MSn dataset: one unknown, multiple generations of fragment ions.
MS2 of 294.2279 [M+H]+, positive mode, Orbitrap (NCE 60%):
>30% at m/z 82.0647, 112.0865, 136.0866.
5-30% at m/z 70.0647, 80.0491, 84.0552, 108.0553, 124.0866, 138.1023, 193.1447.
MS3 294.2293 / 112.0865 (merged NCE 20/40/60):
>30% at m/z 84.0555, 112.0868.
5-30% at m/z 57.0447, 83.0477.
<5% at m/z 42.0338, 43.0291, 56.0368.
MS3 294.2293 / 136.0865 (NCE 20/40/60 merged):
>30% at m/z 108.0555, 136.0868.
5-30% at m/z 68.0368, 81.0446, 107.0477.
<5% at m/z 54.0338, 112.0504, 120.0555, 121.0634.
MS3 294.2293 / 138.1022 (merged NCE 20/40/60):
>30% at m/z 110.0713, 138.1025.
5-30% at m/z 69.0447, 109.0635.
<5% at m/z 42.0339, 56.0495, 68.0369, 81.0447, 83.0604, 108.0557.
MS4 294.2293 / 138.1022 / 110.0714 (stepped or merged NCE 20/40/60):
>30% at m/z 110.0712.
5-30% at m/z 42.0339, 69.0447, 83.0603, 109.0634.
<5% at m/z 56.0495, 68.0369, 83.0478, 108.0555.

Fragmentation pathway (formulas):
C15H28N5O+, minus C10H18N2O gives C5H10N3+
C15H28N5O+, minus C8H18N2O gives C7H10N3+
C15H28N5O+, minus C8H16N2O gives C7H12N3+, minus C2H4 gives C5H8N3+
Q: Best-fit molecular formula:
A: C15H27N5O
Q: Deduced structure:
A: CCN(CC)C(=O)CN1CCN(c2nccn2CC)CC1
